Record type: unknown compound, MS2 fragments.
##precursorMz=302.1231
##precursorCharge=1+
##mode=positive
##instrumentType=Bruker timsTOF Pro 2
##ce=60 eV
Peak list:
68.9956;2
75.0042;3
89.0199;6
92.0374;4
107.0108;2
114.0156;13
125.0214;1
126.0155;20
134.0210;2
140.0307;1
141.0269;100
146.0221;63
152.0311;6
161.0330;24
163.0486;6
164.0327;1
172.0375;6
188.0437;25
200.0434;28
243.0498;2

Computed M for [M+H]+: 302.1231 - 1.0073 = 301.1158
Searched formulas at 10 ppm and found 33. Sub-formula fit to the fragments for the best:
C9H15F4N5O2 -1.2 ppm, 82%
C12H14F3N5O +2.6 ppm, 100%
C9H16ClN9O -2.7 ppm, 87%
C14H15N5O3 -5.5 ppm, 97%
C12H14F3N5O (+2.6 ppm, RDBE 7) gives the best fit to the product ions.
Sub-formulas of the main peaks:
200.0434 C8H5F3N3+, loss of C4H10N2O
188.0437 C7H5F3N3+, loss of C5H10N2O
Parts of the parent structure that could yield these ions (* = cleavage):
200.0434 *Cc1nnc2ccc(C(F)(F)F)cn12
188.0437 *c1nnc2ccc(C(F)(F)F)cn12
Note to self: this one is CC(C)NC(=O)NCc1nnc2ccc(C(F)(F)F)cn12, C12H14F3N5O.
